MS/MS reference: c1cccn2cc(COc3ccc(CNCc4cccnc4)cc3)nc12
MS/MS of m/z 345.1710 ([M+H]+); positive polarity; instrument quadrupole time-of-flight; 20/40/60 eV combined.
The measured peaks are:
mass/charge           Relative intensity    ion
=================================================================
94.0641               3                     C6H8N+
105.0452              18                    C6H5N2+
131.0604              100                   C8H7N2+
237.1021              24                    C15H13N2O+
345.1713              2                     C21H21N4O+
Collision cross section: 175.8
